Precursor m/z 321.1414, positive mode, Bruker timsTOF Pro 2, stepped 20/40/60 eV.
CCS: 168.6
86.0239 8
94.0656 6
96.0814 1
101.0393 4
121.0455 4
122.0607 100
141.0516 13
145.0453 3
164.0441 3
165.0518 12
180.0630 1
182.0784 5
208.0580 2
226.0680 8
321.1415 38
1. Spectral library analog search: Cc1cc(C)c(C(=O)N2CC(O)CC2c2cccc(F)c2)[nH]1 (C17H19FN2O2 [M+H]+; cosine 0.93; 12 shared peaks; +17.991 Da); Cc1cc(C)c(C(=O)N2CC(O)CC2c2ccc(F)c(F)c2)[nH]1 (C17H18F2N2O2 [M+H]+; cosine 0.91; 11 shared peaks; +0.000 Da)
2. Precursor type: [M+H]+
3. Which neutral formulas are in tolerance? C8H20F3N6O2P (+1.2 ppm), C11H24Cl2F2N4 (-1.5 ppm), C17H18F2N2O2 (+1.5 ppm), C9H23ClF2N6S (-6.3 ppm), C12H16F4N6 (-9.8 ppm); 47 CHNOPSFCl formulas within 10 ppm
4. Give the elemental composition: C17H18F2N2O2
5. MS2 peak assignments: 226.0680 C11H10F2NO2+; 165.0518 C10H7F2+; 141.0516 C8H7F2+; 94.0656 C6H8N+; 86.0239 C3H4NO2+
6. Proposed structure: Cc1ccc(C(=O)N2CC(O)CC2c2cc(F)ccc2F)n1C
